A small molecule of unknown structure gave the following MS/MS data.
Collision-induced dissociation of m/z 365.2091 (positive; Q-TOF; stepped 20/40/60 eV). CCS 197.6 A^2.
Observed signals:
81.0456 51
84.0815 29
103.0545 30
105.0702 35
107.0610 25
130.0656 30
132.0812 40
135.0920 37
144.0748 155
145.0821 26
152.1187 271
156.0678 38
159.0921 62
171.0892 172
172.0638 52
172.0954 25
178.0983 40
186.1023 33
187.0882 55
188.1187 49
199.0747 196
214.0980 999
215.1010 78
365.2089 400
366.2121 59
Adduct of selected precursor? [M+H]+
What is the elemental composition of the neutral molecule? C20H24N6O
Tentative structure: Cc1ccc(-n2cc(NC(=O)N3CCCCC3c3cn[nH]c3)cn2)c(C)c1
